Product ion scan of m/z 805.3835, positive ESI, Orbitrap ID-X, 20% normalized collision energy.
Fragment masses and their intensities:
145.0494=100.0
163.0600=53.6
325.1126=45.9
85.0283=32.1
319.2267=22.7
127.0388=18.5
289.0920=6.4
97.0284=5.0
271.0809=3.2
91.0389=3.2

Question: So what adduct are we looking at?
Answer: [M+H]+
Question: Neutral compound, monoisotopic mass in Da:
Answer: 804.3780
Question: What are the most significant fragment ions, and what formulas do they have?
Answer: 325.1126 C12H21O10+; 319.2267 C20H31O3+; 289.0920 C12H17O8+; 163.0600 C6H11O5+; 145.0494 C6H9O4+; 127.0388 C6H7O3+; 97.0284 C5H5O2+; 85.0283 C4H5O2+
Question: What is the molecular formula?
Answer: C38H60O18
Question: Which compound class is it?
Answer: Lipids and lipid-like molecules > Prenol lipids
Question: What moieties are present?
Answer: carboxylic acid; alcohol; glycoside
Question: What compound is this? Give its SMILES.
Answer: C=C1CC23CCC4C(C)(C(=O)O)CCCC4(C)C2CCC1(OC1OC(CO)C(O)C(OC2OC(CO)C(O)C(O)C2O)C1OC1OC(CO)C(O)C(O)C1O)C3
Question: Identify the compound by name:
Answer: Rebaudioside B
Question: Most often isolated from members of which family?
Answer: Asteraceae
